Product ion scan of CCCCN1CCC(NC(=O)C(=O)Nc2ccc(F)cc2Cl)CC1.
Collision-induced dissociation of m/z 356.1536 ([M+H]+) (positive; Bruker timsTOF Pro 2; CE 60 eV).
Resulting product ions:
MAJOR | 84.0809 98.0971 140.1443
MODERATE | 70.0654 82.0653 86.0966 96.0813 111.1053 127.0870 138.1288 144.0022 183.1501
CCS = 186.8
